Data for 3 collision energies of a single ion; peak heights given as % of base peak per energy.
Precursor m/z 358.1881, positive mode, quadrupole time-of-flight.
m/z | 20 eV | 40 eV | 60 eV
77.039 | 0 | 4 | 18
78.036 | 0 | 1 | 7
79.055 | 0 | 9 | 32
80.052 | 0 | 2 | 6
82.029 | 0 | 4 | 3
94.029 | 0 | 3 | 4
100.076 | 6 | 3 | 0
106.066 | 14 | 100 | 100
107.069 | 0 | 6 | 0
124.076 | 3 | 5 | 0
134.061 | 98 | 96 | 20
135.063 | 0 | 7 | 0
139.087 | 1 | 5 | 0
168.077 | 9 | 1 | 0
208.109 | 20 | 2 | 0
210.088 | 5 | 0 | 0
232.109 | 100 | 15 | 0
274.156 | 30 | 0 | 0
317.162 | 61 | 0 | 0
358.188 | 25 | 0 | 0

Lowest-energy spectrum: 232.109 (C12H14N3O2+) on top. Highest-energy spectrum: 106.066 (C7H8N+) on top.
1. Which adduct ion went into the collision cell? [M+H]+
2. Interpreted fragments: 274.156 C15H20N3O2+, 232.109 C12H14N3O2+, 208.109 C10H14N3O2+, 134.061 C8H8NO+, 106.066 C7H8N+, 77.039 C6H5+
3. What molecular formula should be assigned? C18H23N5O3
4. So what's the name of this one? 4-[1-(1-cyclopropyl-1H-pyrrole-2-carbonyl)azetidin-3-yl]-3-(3-methyl-1,2,4-oxadiazol-5-yl)morpholine
5. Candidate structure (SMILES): Cc1noc(C2COCCN2C2CN(C(=O)c3cccn3C3CC3)C2)n1
